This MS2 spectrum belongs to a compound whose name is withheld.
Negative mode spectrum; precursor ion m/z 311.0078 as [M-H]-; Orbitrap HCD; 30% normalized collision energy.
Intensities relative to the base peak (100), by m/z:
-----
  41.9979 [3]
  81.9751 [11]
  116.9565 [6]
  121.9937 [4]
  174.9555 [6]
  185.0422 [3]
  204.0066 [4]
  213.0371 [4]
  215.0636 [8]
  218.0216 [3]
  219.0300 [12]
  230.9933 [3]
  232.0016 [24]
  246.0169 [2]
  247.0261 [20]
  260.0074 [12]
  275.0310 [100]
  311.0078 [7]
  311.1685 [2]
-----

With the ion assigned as [M-H]-, the free molecule has mass 311.0078 + 1.0073 = 312.0151.
Q: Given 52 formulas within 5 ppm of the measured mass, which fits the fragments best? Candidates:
C10H11ClF2N2O3S +1.2 ppm, 88%
C13H13ClN2OS2 -2.3 ppm, 91%
C7H12ClF3N2O4S -2.4 ppm, 84%
C9H10ClFN2O7 -3.1 ppm, 86%
Since C13H13ClN2OS2 explains more fragment intensity than any rival, it was chosen (-2.3 ppm, RDBE 8).
Identify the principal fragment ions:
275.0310 C13H11N2OS2-, loss of hydrogen chloride (ClH)
260.0074 C12H8N2OS2-, loss of CH4Cl
121.9937 C5H2N2S-, loss of C8H10ClOS
116.9565 C4H2ClS-, loss of C9H10N2OS
Formula C13H13ClN2OS2 - structure CCc1c(C(=O)NN=Cc2ccc(Cl)s2)csc1C.
